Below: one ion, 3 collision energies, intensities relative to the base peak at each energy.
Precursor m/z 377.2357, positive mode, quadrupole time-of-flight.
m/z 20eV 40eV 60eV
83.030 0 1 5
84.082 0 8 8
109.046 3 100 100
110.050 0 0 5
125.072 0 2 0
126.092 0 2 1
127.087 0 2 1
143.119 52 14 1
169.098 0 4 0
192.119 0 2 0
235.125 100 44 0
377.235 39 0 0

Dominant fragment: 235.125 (C13H16FN2O+) at low energy, 109.046 (C7H6F+) at high energy.
Question: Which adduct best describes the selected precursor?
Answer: [M+H]+
Question: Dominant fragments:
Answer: 235.125 C13H16FN2O+; 143.119 C7H15N2O+; 109.046 C7H6F+
Question: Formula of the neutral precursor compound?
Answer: C20H29FN4O2
Question: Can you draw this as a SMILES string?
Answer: CC(=O)NC1CCCN(C(=O)NC2CCN(Cc3ccc(F)cc3)CC2)C1
